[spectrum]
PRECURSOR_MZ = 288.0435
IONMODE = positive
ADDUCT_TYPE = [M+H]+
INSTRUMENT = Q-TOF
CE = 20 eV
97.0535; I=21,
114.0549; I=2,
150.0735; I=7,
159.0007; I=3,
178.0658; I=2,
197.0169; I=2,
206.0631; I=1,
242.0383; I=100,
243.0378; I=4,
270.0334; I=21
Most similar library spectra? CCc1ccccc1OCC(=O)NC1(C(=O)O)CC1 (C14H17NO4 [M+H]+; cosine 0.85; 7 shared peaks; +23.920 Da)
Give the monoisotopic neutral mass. 287.0361
Formulas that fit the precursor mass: C12H11ClFNO4 (+0.6 ppm), C6H12ClFN5O3P (+4.2 ppm), C11H14NO4PS (-6.6 ppm), C12H14ClNO3S (-7.2 ppm); 47 CHNOPSFCl formulas within 10 ppm
Composition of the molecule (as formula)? C12H11ClFNO4
Key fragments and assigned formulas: 270.0334 C12H10ClFNO3+; 242.0383 C11H10ClFNO2+; 97.0535 C5H7NO+
Name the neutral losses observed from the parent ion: H2O (water) to 270.0334; CH2O2 (formic acid (or H2O + CO)) to 242.0383
Elucidated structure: O=C(COc1ccc(F)cc1Cl)NC1(C(=O)O)CC1
